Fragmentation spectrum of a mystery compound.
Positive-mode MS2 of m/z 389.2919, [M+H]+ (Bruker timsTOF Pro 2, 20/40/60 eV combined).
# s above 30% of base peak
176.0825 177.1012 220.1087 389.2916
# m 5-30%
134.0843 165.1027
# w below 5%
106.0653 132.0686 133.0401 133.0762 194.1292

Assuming [M+H]+, what neutral mass results? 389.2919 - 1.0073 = 388.2846 Da.
Within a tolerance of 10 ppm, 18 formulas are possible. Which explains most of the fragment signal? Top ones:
C15H36N10S +0.3 ppm, 40%
C22H36N4O2 +2.1 ppm, 73%
C15H33FN10O +6.0 ppm, 40%
C17H34F2N8 -7.3 ppm, 34%
C18H32N10 +9.0 ppm, 36%
We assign C22H36N4O2, which fits the MS/MS peaks best (+2.1 ppm; RDBE = 7).
Key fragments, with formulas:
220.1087 C11H14N3O2+, loss of C11H23N
194.1292 C10H16N3O+, loss of C12H21NO
177.1012 C10H13N2O+, loss of C12H24N2O
176.0825 C9H10N3O+, loss of C13H27NO
165.1027 C9H13N2O+, loss of C13H24N2O
134.0843 C8H10N2+, loss of C14H27N2O2
133.0762 C8H9N2+, loss of C14H28N2O2
133.0401 C7H5N2O+, loss of C15H32N2O
106.0653 C7H8N+, loss of C15H29N3O2
Give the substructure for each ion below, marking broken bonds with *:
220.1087 *C(=O)NCc1ccc(N2CCOCC2)nc1
194.1292 *NCc1ccc(N2CCOCC2)nc1
177.1012 *Cc1ccc(N2CCOCC2)nc1
165.1027 *c1ccc(N2CCOCC2)nc1
The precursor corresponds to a C22H36N4O2 species with structure CC1CCC(C(C)C)C(CNC(=O)NCc2ccc(N3CCOCC3)nc2)C1.
